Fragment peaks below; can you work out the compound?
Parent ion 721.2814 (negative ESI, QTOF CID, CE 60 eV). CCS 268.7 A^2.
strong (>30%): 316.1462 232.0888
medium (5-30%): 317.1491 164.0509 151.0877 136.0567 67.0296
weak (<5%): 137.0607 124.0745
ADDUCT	[2M-H]-
FORMULA	C18H20FN3O4
SMILES	Cc1cc(C(NC(=O)c2ccn(C3CCOCC3)n2)C(=O)O)ccc1F
